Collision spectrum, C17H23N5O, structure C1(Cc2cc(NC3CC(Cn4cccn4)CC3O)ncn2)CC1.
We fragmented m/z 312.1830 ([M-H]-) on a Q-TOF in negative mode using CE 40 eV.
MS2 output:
strong (>30%): 148.087 [C8H10N3-]
medium (5-30%): 67.031 [C3H3N2-] 107.048 242.131
weak (<5%): 212.116
Collision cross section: 193.6
